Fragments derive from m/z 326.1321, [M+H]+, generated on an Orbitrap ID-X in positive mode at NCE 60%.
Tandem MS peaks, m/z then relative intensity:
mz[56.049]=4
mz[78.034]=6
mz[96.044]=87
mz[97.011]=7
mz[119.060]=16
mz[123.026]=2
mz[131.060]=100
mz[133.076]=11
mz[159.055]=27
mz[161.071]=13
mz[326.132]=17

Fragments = 161.071 C9H9N2O+; 159.055 C9H7N2O+; 131.060 C8H7N2+; 119.060 C7H7N2+; 96.044 C5H6NO+
Formula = C18H19N3OS
Smiles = Cc1nc2ccccn2c1C(=O)N1CCC(c2cccs2)CC1
